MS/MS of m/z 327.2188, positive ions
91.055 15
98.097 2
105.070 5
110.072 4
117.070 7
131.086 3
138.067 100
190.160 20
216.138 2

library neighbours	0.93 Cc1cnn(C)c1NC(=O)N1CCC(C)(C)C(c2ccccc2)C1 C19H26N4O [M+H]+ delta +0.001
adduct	[M+H]+
candidate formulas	C11H28ClFN8 (+1.8 ppm), C17H31N2O2P (-2.4 ppm), C19H26N4O (+2.6 ppm), C16H30N4OS (-7.7 ppm); 20 CHNOPSFCl formulas within 10 ppm
formula	C19H26N4O
fragments	190.160 C13H20N+, 138.067 C6H8N3O+, 91.055 C7H7+
diagnostic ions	91.055 = benzyl/tropylium
smiles	Cc1cc(NC(=O)N2CCC(C)(C)C(c3ccccc3)C2)nn1C
instrument	Bruker timsTOF Pro 2
collision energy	40 eV
ccs	184.2
